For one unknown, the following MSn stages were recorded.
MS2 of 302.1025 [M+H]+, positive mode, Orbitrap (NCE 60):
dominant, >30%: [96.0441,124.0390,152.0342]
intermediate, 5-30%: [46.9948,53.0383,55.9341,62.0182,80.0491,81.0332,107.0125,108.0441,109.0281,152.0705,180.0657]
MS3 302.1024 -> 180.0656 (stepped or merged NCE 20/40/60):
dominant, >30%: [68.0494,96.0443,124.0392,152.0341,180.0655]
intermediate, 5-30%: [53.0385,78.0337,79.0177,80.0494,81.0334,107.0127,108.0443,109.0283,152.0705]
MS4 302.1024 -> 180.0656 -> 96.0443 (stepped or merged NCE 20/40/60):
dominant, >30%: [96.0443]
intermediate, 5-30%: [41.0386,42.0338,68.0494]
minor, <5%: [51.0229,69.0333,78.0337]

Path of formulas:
C16H16NO5+ -(C7H6O2)-> C9H10NO3+
Question: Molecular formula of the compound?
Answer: C16H15NO5
Question: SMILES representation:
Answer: CCOC(=O)c1ccc(Oc2ccc3c(c2)OCO3)c(N)c1
